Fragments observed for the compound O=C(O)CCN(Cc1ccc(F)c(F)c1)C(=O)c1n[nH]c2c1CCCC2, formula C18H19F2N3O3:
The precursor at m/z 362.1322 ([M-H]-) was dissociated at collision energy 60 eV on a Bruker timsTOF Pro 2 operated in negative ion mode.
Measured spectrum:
strong (>30%): 113.021 [C6H3F2-] 119.062 [C7H7N2-] 121.077 [C7H9N2-]
medium (5-30%): 93.016 93.046 [C5H5N2-] 117.046 [C7H5N2-] 168.028 [C8H4F2NO-]
weak (<5%): 117.051
